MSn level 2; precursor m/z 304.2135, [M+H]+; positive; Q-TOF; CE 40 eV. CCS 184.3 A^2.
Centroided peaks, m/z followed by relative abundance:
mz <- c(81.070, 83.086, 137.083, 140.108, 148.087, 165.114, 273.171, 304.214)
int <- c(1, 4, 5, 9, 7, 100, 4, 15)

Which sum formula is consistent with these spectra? C16H25N5O. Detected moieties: amide; aniline nitrogen; pyrimidine. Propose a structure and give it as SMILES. O=C(NC)C1CCC(Nc2nc(N)nc3c2CCCC3)CC1.
